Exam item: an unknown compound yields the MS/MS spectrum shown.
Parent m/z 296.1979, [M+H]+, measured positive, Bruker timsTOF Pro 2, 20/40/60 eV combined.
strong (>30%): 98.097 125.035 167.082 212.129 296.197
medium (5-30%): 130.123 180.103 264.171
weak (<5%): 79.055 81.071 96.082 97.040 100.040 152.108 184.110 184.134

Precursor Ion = C15H26N3O3+
Fragments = 264.171 C14H22N3O2+, 167.082 C8H11N2O2+, 130.123 C7H16NO+, 125.035 C5H5N2O2+, 98.097 C6H12N+
Neutral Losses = CH4O (methanol) to 264.171
Formula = C15H25N3O3
Rdbe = 5
Smiles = COC1CN(C(=O)CCc2nc(C(C)C)no2)CCC1C
